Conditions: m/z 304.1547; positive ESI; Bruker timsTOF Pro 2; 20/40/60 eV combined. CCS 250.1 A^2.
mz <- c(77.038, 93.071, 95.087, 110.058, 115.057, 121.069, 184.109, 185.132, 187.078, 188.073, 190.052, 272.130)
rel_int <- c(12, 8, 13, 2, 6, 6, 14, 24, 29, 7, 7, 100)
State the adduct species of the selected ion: [M+H]+
If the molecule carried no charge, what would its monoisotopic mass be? 303.1471
Which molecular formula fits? C17H21NO4
Losses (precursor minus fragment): CH4O (methanol) to 272.130
Inferred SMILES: COCc1cc(NC(=O)C23CCC(CC2)C3)cc(C(=O)O)c1
